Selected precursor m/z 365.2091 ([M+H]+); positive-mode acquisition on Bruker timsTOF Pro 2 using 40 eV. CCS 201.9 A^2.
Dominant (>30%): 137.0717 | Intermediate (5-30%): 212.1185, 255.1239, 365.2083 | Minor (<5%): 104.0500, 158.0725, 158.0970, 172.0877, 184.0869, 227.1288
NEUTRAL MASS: 364.2012
FORMULA: C20H24N6O
NAME: 4-{3-[1-(3-ethyl-1-methyl-1H-pyrazole-5-carbonyl)piperidin-4-yl]-1H-pyrazol-5-yl}pyridine
SMILES: CCc1cc(C(=O)N2CCC(c3cc(-c4ccncc4)[nH]n3)CC2)n(C)n1
